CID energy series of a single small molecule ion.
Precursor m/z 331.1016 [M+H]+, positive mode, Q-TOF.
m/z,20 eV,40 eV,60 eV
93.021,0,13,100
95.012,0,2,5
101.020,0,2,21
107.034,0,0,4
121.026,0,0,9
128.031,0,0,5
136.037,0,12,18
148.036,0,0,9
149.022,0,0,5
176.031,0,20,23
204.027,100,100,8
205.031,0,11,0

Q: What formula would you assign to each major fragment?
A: 204.027 C8H5F3NO2+; 176.031 C7H5F3NO+
Q: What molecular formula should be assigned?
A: C13H13F3N4O3
Q: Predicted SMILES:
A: Cc1noc(C(C)NC(=O)c2ccc(OCC(F)(F)F)nc2)n1
